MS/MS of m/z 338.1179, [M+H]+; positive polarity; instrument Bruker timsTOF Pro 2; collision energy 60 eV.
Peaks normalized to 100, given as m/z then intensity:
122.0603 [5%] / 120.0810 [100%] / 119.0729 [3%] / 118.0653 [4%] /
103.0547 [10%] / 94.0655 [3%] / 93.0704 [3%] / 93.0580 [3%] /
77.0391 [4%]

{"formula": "C15H19N3O4S", "smiles": "Cc1nc(S(=O)(=O)Nc2ccc(C(C)CC(=O)O)cc2)cn1C", "name": "3-[4-(1,2-dimethyl-1H-imidazole-4-sulfonamido)phenyl]butanoic acid"}
